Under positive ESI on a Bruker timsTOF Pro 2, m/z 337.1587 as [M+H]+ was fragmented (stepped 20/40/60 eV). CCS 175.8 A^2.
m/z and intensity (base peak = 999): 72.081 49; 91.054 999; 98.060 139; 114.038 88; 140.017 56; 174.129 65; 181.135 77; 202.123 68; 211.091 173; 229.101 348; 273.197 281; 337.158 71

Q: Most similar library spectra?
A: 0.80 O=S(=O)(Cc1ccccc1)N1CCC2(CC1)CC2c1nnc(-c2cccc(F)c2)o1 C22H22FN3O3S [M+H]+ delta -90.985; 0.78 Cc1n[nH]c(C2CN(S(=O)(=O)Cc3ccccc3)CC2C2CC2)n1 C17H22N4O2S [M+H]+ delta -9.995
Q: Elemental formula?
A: C17H24N2O3S
Q: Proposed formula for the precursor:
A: C17H25N2O3S+
Q: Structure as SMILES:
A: O=C(C1CCCN(S(=O)(=O)Cc2ccccc2)C1)N1CCCC1
